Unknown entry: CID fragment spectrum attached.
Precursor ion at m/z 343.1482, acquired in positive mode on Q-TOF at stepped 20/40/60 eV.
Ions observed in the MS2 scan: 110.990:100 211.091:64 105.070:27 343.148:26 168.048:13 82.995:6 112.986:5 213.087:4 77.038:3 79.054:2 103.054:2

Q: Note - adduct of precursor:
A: [M+H]+
Q: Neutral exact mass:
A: 342.1402
Q: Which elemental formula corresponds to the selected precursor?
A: C19H23N2O2S+
Q: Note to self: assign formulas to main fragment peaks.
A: 211.091 C10H15N2OS+, 110.990 C5H3OS+, 105.070 C8H9+
Q: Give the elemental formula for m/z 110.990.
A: C5H3OS+
Q: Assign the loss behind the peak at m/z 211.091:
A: C9H8O
Q: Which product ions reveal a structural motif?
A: 77.038 = phenyl
Q: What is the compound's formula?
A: C19H22N2O2S
Q: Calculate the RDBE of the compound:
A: 10
Q: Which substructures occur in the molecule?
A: amide, benzene ring, thiophene
Q: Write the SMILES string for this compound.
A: s1ccc(C(=O)N2CCCN(C(=O)Cc3cccc(C)c3)CC2)c1
